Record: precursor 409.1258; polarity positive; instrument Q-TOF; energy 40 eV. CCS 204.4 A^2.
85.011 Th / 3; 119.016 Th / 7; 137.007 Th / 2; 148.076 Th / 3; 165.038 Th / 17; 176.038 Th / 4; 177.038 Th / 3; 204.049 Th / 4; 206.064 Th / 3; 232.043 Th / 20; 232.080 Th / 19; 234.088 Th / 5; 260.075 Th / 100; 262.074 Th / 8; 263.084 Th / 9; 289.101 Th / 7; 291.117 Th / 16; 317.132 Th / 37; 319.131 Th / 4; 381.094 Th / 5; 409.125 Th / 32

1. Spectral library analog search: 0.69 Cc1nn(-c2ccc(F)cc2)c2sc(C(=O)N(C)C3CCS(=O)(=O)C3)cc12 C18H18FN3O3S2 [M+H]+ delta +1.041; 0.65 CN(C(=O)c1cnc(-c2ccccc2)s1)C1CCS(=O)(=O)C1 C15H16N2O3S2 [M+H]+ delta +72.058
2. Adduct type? [M+H]+
3. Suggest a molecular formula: C19H24N2O4S2
4. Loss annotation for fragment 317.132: C2H4O2S
5. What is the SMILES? CCOc1ccc(-c2nc(CC)c(C(=O)N(C)C3CCS(=O)(=O)C3)s2)cc1
